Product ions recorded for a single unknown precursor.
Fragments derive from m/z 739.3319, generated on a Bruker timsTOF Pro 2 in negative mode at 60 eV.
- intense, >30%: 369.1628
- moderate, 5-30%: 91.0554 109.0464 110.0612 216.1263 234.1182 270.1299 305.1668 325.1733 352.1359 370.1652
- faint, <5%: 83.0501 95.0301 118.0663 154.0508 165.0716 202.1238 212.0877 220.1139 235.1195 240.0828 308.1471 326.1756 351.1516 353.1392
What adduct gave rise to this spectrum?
[2M-H]-
Anyone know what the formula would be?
C21H23FN2O3
Which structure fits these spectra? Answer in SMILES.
O=C(O)C1CCC(C(=O)N(Cc2ccccc2)Cc2ccc(F)cc2)CN1
